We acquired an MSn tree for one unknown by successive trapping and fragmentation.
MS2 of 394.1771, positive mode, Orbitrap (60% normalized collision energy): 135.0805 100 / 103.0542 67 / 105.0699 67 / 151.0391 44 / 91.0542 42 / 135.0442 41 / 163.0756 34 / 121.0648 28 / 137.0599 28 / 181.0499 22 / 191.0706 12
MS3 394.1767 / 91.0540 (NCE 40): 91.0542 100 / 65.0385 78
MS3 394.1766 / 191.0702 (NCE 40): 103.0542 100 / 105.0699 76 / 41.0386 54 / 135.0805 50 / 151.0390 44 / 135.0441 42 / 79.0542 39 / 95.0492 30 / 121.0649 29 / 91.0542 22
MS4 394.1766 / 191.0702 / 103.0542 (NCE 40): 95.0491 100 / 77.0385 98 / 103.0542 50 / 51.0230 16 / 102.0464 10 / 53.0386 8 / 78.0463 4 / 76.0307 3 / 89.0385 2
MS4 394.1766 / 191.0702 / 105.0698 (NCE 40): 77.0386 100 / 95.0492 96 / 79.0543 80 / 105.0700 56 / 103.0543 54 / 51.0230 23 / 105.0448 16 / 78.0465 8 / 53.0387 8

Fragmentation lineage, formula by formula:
C22H24N3O4+, minus C15H17N3O4 gives C7H7+
C22H24N3O4+, minus C11H13N3O gives C11H11O3+, minus C3H4O3 gives C8H7+
C22H24N3O4+, minus C11H13N3O gives C11H11O3+, minus C3H2O3 gives C8H9+
What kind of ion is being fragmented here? [M+H]+
What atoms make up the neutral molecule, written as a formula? C22H23N3O4
Annotated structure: C=CCOc1cc(OC)ccc1C(=O)NC(C)c1nc(Cc2ccccc2)no1
